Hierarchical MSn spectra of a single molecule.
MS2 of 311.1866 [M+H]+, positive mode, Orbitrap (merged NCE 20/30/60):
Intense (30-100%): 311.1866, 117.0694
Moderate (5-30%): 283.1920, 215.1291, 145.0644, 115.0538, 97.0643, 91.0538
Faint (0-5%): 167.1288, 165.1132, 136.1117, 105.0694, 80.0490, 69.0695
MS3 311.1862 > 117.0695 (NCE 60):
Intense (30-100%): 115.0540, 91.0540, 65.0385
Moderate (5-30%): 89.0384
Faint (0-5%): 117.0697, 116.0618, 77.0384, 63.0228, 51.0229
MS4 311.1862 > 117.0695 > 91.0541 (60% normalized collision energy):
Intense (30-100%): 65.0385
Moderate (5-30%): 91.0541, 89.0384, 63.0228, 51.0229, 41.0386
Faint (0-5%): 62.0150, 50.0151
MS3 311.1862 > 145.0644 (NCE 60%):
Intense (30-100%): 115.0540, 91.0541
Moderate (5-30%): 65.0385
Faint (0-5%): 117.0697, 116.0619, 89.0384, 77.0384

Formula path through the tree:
C18H23N4O+ -(C9H14N4O)-> C9H9+ -(C2H2)-> C7H7+
C18H23N4O+ -(C8H14N4)-> C10H9O+
formula: C18H22N4O
smiles: c1(C2(C(=O)N3CCC(c4n[nH]c(C)n4)CC3)CC2)ccccc1
